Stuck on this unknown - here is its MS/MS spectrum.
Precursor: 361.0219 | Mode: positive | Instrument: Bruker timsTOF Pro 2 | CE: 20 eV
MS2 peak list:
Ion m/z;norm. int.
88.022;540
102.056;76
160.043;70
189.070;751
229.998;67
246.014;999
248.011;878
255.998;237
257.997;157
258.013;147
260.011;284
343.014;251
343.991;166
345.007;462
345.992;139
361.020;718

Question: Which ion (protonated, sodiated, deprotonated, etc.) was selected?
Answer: [M+H]+
Question: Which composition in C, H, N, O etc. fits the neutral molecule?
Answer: C13H17BrN2O3S
Question: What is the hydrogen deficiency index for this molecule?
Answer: 6
Question: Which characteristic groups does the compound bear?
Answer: amide; alcohol; secondary amine; thioether; benzene ring; aryl bromide
Question: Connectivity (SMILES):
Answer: O=C(NCC(O)COc1ccccc1Br)C1CSCN1
